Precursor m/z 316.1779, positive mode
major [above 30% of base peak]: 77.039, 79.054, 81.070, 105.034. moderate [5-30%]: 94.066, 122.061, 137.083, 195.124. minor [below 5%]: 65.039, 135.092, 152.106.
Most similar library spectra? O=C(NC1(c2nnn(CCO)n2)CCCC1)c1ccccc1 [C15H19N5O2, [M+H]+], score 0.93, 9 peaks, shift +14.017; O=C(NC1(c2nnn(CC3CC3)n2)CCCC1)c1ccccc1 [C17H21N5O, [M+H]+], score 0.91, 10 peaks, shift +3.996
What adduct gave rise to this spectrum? [M+H]+
Monoisotopic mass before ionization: 315.1695
What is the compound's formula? C16H21N5O2
SMILES: COCCn1nnc(C2(NC(=O)c3ccccc3)CCCC2)n1
MS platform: Bruker timsTOF Pro 2
CE: 40 eV
Collision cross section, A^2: 175.6
